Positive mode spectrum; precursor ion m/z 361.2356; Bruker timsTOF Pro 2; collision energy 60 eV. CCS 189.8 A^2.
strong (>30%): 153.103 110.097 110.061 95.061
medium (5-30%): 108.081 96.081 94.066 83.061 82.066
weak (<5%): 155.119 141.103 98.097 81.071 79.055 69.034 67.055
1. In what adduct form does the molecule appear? [M+H]+
2. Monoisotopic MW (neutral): 360.2274
3. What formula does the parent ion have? C18H29N6O2+
4. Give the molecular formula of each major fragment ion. 153.103 C8H13N2O+, 110.097 C7H12N+, 110.061 C6H8NO+, 95.061 C5H7N2+, 82.066 C5H8N+
5. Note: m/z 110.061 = C6H8NO+
6. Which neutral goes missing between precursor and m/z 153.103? C10H16N4O
7. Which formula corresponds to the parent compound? C18H28N6O2
8. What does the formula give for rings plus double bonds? 8
9. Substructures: tertiary amine, urea, piperidine, pyrazole
10. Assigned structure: Cc1nc(CN2CCC(CNC(=O)NCc3cnn(C)c3)CC2)oc1C
11. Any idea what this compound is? 1-({1-[(4,5-dimethyl-1,3-oxazol-2-yl)methyl]piperidin-4-yl}methyl)-3-[(1-methyl-1H-pyrazol-4-yl)methyl]urea
